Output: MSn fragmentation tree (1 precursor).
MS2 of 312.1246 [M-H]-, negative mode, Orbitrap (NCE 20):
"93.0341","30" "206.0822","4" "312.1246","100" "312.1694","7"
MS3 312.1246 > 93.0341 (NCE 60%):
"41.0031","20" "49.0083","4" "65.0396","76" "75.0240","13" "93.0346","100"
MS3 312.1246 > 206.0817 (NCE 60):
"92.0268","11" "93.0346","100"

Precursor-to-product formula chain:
C18H18NO4- -(C12H13NO3)-> C6H5O-
C18H18NO4- -(C7H6O)-> C11H12NO3-
Best-fit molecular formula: C18H19NO4. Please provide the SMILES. O=C(O)c1cccc(OCCN2CCOc3ccccc3C2)c1.
